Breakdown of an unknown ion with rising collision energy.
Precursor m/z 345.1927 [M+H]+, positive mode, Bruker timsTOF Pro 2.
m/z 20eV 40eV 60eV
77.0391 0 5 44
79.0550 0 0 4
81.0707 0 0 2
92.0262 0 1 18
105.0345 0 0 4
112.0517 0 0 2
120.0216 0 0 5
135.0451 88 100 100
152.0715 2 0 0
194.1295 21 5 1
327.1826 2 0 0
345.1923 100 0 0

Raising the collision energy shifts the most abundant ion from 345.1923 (C18H25N4O3+) to 135.0451 (C8H7O2+).
- Fragment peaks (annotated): 194.1295 C10H16N3O+, 135.0451 C8H7O2+, 92.0262 C4H2N3+, 77.0391 C6H5+
- what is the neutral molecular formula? C18H24N4O3
- Identify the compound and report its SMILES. COc1ccccc1C(=O)NC1CCCCC1Cc1n[nH]c(=O)n1C
